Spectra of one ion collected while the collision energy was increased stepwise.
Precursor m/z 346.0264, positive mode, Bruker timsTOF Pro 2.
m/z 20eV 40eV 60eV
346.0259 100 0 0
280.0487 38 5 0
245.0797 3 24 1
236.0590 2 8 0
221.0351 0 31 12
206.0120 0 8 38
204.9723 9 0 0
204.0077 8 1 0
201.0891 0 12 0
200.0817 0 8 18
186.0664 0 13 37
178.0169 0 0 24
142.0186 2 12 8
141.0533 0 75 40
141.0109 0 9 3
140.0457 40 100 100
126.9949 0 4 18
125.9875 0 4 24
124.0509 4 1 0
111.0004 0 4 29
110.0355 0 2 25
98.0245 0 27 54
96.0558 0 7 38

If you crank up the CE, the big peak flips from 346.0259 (C12H13ClN3O5S+) to 140.0457 (C5H6N3O2+).
adduct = [M+H]+
fragments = 140.0457 C5H6N3O2+, 126.9949 C6H4ClO+, 111.0004 C6H4Cl+, 110.0355 C4H4N3O+, 96.0558 C4H6N3+
formula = C12H12ClN3O5S
smiles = COc1ccc(S(=O)(=O)Nc2cc(C(=O)O)n(C)n2)cc1Cl
